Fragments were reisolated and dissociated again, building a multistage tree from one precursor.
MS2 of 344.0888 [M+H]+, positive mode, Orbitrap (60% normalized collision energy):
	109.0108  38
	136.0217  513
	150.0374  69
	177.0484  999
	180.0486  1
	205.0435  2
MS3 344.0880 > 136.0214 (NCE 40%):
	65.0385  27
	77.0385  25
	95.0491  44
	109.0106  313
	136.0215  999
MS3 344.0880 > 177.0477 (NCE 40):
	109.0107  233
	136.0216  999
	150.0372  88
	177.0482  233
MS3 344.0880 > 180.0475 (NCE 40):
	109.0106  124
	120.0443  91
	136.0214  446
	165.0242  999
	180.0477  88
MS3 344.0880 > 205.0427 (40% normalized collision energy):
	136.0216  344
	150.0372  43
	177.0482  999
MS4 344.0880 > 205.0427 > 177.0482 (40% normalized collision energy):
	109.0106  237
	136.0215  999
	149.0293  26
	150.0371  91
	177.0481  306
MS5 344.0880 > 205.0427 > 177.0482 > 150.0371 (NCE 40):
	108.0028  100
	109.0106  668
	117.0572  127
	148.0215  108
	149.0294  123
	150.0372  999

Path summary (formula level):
C17H18N3OS2+ -(C10H12N2OS)-> C7H6NS+
C17H18N3OS2+ -(C8H9NOS)-> C9H9N2S+
C17H18N3OS2+ -(C8H8N2S)-> C9H10NOS+
C17H18N3OS2+ -(C7H9NS)-> C10H9N2OS+ -(CO)-> C9H9N2S+ -(CHN)-> C8H8NS+
{"formula": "C17H17N3OS2", "smiles": "CSc1ccccc1NC(=O)CN(C)c1nc2ccccc2s1"}
